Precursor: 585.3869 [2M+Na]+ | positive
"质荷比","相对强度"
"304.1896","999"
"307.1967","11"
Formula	C16H27NO3
Instrument	Bruker timsTOF Pro 2
Collision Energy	40 eV
Ccs	265.8
